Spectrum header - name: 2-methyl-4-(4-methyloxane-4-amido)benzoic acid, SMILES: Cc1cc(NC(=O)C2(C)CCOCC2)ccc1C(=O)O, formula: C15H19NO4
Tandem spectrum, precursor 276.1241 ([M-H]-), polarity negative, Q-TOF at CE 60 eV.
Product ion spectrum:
strong (>30%): 106.0664 [C7H8N-]
medium (5-30%): 107.0487 134.0628 [C8H8NO-]
weak (<5%): 132.0469 [C8H6NO-]
Collision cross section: 168.8
